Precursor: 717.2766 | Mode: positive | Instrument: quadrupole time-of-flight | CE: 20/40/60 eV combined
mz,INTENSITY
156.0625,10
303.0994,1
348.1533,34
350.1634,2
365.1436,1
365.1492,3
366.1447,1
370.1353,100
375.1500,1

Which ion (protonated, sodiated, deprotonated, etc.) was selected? [2M+Na]+. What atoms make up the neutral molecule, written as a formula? C18H19F2N3O2. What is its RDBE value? 10.
